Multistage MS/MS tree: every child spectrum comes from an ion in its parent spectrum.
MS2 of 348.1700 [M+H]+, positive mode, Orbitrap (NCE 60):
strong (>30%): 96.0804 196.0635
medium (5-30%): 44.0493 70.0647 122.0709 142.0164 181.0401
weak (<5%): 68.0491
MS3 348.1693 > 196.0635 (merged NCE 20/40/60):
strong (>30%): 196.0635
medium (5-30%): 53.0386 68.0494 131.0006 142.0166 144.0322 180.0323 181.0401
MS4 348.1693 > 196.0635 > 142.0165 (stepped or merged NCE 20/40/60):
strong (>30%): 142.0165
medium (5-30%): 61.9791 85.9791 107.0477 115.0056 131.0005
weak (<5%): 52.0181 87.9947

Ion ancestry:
C16H23ClN7+ -(C7H12N4)-> C9H11ClN3+ -(C4H6)-> C5H5ClN3+
{"formula": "C16H22ClN7", "smiles": "C1Cc2nnc(CN3CCC(N(C)c4ncc(Cl)cn4)CC3)n2C1"}
